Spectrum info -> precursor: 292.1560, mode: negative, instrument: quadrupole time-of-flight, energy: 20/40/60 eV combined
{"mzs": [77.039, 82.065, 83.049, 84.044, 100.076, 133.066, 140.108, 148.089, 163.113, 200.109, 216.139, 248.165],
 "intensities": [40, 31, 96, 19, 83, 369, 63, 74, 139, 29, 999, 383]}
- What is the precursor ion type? [M-H]-
- Neutral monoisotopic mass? 293.1627
- Assigned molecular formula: C16H23NO4
- Calculate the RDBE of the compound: 6
- Report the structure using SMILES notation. OC(=O)C(C(=O)NC(C)(C)c1ccccc1OC)C(C)C
- Identified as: 2-{[2-(2-methoxyphenyl)propan-2-yl]carbamoyl}-3-methylbutanoic acid
